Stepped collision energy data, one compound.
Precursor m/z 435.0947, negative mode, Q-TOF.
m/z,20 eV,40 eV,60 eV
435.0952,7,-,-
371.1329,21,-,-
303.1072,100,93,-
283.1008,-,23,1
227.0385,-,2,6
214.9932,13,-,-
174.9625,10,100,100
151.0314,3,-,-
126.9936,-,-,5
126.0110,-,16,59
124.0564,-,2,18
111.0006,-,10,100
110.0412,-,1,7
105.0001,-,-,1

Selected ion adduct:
[M-H]-
Give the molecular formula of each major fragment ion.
174.9625 C6H4ClO2S-; 124.0564 C7H7FN-; 111.0006 C6H4Cl-
Give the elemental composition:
C21H22ClFN2O3S
Q: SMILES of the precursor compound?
O=C(NC1CCCN(c2ccccc2F)C1)C1(S(=O)(=O)c2ccc(Cl)cc2)CC1
